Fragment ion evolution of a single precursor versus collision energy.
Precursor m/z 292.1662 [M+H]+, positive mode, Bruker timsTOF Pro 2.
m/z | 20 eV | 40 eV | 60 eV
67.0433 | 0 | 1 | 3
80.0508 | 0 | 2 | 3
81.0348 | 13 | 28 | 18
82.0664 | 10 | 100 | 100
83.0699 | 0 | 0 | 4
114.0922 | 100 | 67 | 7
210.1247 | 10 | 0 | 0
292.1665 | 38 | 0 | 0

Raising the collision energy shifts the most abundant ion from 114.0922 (C6H12NO+) to 82.0664 (C5H8N+).
Fragments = 210.1247 C10H16N3O2+; 114.0922 C6H12NO+; 82.0664 C5H8N+; 81.0348 C5H5O+
Formula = C15H21N3O3
Smiles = COC1CC(C(=O)N(CCC#N)Cc2ccco2)N(C)C1
